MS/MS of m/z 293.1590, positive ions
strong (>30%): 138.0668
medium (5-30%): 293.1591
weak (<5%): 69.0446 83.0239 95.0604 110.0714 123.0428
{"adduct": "[M+H]+", "formula": "C12H19F3N4O", "precursor_ion": "C12H20F3N4O+", "groups": "urea; pyrazole; trifluoromethyl", "name": "3-butyl-1-(1,3-dimethyl-1H-pyrazol-5-yl)-3-(2,2,2-trifluoroethyl)urea", "smiles": "CCCCN(CC(F)(F)F)C(=O)Nc1cc(C)nn1C", "instrument": "Bruker timsTOF Pro 2", "collision_energy": "stepped 20/40/60 eV", "ccs": "166.4"}
